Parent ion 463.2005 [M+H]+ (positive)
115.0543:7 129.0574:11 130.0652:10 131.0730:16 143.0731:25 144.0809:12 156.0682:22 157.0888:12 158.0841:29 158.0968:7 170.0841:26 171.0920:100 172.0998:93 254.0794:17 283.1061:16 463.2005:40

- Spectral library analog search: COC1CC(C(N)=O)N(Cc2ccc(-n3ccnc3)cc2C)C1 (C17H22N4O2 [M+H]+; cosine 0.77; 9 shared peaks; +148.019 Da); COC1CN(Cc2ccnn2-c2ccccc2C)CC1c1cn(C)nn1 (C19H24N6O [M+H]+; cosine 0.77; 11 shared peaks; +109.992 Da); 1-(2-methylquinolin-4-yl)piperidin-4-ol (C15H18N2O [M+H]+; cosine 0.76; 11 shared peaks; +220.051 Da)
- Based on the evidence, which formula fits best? C25H26F4N2O2
- Assign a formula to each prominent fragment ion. 172.0998 C11H12N2+; 171.0920 C11H11N2+; 158.0841 C10H10N2+
- Unsaturation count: 12
- Class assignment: Organoheterocyclic compounds > Quinolines and derivatives > Aminoquinolines and derivatives
- Which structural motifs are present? alcohol, aniline nitrogen, benzene ring, pyridine, trifluoromethyl, aryl fluoride
- Any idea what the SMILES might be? Cc1ccc2c(NCC(O)(CC(C)(C)c3cc(F)cc4c3OCC4)C(F)(F)F)cccc2n1
- Title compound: Mapracorat
- Which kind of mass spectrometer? Orbitrap ID-X, MSn scans merged into one pseudo-MS2
- Which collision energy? NCE 20/40/60 merged
